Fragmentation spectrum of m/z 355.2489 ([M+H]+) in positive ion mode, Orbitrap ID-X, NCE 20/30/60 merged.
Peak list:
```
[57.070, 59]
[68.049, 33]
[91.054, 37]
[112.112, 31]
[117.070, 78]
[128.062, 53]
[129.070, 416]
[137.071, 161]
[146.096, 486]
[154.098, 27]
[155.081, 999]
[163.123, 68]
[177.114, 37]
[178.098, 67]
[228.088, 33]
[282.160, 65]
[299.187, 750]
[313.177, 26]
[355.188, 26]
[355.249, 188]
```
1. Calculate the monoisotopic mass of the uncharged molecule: 354.2420
2. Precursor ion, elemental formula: C21H31N4O+
3. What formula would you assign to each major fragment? 299.187 C17H23N4O+; 146.096 C10H12N+; 129.070 C10H9+
4. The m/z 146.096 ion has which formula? C10H12N+
5. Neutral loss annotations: C4H8 (butene) to 299.187
6. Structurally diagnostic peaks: 91.054 = benzyl/tropylium; 57.070 = butyl cation
7. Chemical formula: C21H30N4O
8. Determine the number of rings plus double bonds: 9
9. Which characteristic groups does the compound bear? amide, primary amine, benzene ring, pyrrolidine, pyrazole
10. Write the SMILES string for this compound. N1(C(=O)c2cc(C(C)C)n(C(C)(C)C)n2)CC(N)C(c2ccccc2)C1
